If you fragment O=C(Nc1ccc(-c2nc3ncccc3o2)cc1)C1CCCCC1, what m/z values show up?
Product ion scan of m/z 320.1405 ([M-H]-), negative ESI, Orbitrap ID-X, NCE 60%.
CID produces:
Large (over 30%): [227.119]
Medium (5 to 30%): [117.046; 210.067 [C12H8N3O-]; 320.141 [C19H18N3O2-]]
